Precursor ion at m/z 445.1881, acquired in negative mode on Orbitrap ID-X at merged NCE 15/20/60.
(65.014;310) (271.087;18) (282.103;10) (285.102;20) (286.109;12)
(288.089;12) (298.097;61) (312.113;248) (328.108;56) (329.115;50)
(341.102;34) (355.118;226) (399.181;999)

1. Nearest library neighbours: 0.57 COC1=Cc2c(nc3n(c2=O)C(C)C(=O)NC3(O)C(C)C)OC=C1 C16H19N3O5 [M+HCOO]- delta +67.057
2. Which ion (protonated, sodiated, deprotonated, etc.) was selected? [M+HCOO]-
3. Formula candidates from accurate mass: C24H24N4O2 (-0.1 ppm), C15H26FN8O2P (-0.3 ppm), C16H26ClFN8O (-0.8 ppm), C17H29F4N2O2P (-1.0 ppm), C9H22F6N10O (+4.2 ppm); 52 CHNOPSFCl formulas within 5 ppm
4. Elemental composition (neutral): C24H24N4O2
5. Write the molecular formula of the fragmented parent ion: C25H25N4O4-
6. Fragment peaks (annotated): 399.181 C24H23N4O2-, 355.118 C21H15N4O2-, 328.108 C20H14N3O2-, 312.113 C20H14N3O-, 65.014 C3HN2-
7. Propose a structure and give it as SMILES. Cc1[nH]nc2c1C(c1cc(CO)cc(-c3ccccc3)c1)(C(C)C)C(C#N)=C(N)O2
8. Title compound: SHIN1
